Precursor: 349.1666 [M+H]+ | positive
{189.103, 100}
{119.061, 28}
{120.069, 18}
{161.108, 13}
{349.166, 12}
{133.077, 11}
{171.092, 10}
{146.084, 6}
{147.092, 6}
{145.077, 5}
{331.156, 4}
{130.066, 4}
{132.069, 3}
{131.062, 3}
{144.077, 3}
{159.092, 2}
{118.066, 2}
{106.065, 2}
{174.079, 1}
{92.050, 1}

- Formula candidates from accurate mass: C13H25F4N2O2P (+1.0 ppm), C12H22ClFN8O (+1.2 ppm), C20H20N4O2 (+2.0 ppm), C15H26FN2O4P (-6.0 ppm); 63 CHNOPSFCl formulas within 10 ppm
- Formula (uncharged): C20H20N4O2
- What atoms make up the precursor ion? C20H21N4O2+
- List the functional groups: lactam; aniline nitrogen; benzene ring
- Structural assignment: Cc1cccc(-c2noc(CNc3ccccc3N3CCCC3=O)n2)c1
- What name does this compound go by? 1-[2-({[3-(3-methylphenyl)-1,2,4-oxadiazol-5-yl]methyl}amino)phenyl]pyrrolidin-2-one
- Instrument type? Bruker timsTOF Pro 2
- Which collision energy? stepped 20/40/60 eV
- Collision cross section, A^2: 180.6
